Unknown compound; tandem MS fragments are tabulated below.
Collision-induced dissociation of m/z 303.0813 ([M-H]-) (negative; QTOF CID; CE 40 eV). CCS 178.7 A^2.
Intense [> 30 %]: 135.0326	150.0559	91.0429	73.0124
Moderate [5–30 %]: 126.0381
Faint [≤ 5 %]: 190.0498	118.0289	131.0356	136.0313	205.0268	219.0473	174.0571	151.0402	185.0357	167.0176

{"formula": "C15H16N2O3S", "smiles": "c1(NC(=O)CCc2csc(C)n2)ccc(C(=O)OC)cc1", "name": "methyl 4-[3-(2-methyl-1,3-thiazol-4-yl)propanamido]benzoate"}
